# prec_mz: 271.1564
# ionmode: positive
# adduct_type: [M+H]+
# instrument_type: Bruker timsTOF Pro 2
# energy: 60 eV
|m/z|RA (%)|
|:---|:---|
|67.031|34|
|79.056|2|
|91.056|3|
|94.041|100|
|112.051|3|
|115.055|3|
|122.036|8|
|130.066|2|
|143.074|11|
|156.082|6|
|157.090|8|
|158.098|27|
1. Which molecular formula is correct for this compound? C15H18N4O
2. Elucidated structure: Cc1cccc(C(C)C)c1NC(=O)c1cnc(N)cn1
3. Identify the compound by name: 5-amino-N-[2-methyl-6-(propan-2-yl)phenyl]pyrazine-2-carboxamide
